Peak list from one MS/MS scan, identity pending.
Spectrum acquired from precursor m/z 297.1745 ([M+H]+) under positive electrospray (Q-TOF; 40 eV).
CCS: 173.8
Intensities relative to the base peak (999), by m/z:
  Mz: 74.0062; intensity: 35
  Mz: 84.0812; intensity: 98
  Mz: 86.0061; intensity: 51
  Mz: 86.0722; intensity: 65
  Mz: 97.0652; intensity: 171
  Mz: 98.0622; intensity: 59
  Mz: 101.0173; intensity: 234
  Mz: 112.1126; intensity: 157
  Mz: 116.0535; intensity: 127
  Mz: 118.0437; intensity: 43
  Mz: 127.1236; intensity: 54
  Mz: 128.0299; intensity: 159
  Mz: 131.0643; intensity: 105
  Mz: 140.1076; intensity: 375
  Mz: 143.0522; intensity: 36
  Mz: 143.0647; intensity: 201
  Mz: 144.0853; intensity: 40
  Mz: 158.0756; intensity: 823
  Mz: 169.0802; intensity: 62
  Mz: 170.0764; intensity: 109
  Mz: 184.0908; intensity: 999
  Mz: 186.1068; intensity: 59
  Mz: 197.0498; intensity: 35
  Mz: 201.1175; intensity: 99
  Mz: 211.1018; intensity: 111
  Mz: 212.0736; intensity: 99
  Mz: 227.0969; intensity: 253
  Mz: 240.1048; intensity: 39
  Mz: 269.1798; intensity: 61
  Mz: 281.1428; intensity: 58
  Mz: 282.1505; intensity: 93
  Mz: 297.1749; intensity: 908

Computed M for [M+H]+: 297.1745 - 1.0073 = 296.1672
Of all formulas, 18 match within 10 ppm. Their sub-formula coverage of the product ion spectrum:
C14H24N4OS +0.5 ppm, 99%
C12H26FN2O3P +2.4 ppm, 83%
C11H25FN4O2S -3.4 ppm, 62%
C11H22F2N4O3 +4.1 ppm, 59%
Alternative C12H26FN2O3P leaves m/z 128.0299 unexplained; C14H24N4OS annotates it as C4H6N3S+.
Looks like C14H24N4OS is the answer: fragments fit, +0.5 ppm, RDBE 5.
Product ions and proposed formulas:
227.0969 C9H15N4OS+, loss of C5H10
184.0908 C8H14N3S+, loss of C6H11NO
158.0756 C6H12N3S+, loss of C8H13NO
143.0647 C6H11N2S+, loss of C8H14N2O
140.1076 C8H14NO+, loss of C6H11N3S
Explained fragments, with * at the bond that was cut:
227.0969 *C(=O)NCCN(*)c1nc(C(C)(C)C)ns1
184.0908 *CCN(*)c1nc(C(C)(C)C)ns1
158.0756 *N(*)c1nc(C(C)(C)C)ns1
143.0647 *c1nc(C(C)(C)C)ns1
Taken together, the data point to CC(C)CC1C(=O)NCCN1c1nc(C(C)(C)C)ns1 (C14H24N4OS).
